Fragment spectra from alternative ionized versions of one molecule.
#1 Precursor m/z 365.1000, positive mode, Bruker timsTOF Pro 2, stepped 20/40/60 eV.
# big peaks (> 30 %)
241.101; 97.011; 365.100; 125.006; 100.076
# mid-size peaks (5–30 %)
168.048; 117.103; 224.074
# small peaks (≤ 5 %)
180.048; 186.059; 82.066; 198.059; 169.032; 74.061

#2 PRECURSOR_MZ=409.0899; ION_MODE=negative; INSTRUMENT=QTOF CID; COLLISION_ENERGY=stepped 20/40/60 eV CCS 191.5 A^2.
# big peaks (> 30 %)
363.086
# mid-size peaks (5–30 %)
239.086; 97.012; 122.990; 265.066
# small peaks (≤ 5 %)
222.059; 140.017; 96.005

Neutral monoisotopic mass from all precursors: 364.0927 from 365.1000 as [M+H]+, 364.0917 from 409.0899 as [M+HCOO]-.
FORMULA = C17H20N2O3S2
FRAGMENTS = from the [M+H]+ precursor, 241.101 C11H17N2O2S+, 168.048 C8H10NOS+, 125.006 C6H5OS+, 100.076 C5H10NO+, 97.011 C5H5S+
SMILES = O=C(Cc1cccs1)NCC1CN(C(=O)Cc2cccs2)CCO1
